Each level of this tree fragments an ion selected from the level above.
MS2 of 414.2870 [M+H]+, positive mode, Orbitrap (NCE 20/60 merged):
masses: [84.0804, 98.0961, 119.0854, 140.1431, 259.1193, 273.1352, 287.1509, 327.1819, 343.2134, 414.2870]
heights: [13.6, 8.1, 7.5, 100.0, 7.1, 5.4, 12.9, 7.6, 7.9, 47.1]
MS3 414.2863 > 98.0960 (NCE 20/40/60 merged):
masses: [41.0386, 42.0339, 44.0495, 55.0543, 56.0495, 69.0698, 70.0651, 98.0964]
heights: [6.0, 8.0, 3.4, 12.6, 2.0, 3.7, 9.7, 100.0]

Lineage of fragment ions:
C23H36N5O2+ -(C17H24N4O2)-> C6H12N+
Q: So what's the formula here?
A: C23H35N5O2
Q: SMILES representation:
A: COc1cc2nc(N3CCCC3)nc(NCCCCCN3CCCC3)c2cc1OC
